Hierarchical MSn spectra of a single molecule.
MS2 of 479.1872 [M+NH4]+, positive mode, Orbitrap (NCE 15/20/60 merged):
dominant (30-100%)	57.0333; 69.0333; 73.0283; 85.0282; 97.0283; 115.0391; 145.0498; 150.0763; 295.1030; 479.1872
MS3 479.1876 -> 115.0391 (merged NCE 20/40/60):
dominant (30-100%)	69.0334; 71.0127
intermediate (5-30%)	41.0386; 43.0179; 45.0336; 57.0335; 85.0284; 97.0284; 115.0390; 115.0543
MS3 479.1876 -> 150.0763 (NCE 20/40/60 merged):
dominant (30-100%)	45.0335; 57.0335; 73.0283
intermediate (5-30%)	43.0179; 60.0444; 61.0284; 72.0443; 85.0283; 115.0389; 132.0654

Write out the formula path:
C19H31N2O12+ -(C14H24N2O9)-> C5H7O3+
What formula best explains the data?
C19H27NO12
Ontology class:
Organic oxygen compounds > Organooxygen compounds > Carbohydrates and carbohydrate conjugates
Compound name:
Thalictricoside
Structural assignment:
O=[N+]([O-])CCc1ccc(OC2OC(COC3OCC(O)C(O)C3O)C(O)C(O)C2O)cc1
